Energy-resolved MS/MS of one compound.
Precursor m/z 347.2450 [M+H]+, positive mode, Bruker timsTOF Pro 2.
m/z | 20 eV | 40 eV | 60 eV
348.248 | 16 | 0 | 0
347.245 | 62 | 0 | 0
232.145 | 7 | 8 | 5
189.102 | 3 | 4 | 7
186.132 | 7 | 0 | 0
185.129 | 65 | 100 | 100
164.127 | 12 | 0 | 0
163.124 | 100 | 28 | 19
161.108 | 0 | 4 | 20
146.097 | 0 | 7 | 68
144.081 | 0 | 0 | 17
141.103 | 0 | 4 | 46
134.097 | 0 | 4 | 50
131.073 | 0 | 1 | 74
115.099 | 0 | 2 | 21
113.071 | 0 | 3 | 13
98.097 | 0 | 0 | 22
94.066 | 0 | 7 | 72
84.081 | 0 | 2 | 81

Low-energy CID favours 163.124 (C10H15N2+), whereas high-energy CID favours 185.129 (C9H17N2O2+).
{"formula": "C19H30N4O2", "smiles": "Cc1cccc(C2CCCN2C(=O)NCCN2CCOC(C)(C)C2)n1"}
